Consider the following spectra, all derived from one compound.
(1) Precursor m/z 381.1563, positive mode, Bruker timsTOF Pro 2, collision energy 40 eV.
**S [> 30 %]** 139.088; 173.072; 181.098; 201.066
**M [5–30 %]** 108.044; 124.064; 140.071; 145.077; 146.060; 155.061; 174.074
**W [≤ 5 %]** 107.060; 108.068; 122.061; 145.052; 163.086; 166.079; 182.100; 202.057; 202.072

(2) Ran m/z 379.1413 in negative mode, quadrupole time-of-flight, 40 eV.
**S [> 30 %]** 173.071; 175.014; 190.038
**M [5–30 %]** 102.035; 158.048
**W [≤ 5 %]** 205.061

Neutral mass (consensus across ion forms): 380.1490 from 381.1563 as [M+H]+, 380.1486 from 379.1413 as [M-H]-
Formula: C20H20N4O4
Fragments: from the [M-H]- precursor, 190.038 C9H6N2O3-; 173.071 C10H9N2O-; 158.048 C9H6N2O-; 102.035 C7H4N-
Smiles: c1cc(NC(C)=O)cc(NC(=O)Cc2nn(C)c(=O)c3ccccc23)c1OC
